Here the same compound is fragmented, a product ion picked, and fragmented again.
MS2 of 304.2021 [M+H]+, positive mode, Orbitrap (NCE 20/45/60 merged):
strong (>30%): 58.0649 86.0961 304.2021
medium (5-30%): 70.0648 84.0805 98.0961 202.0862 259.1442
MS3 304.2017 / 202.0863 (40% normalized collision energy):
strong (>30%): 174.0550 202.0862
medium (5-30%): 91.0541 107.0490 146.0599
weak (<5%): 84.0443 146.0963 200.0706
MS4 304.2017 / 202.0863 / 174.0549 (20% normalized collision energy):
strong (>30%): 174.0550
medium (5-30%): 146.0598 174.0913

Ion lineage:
C17H26N3O2+, minus C5H14N2 gives C12H12NO2+, minus C2H4 gives C10H8NO2+
1. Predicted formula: C17H25N3O2
2. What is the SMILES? C(CCNCCCNc1cc(=O)oc2ccccc12)N(C)C
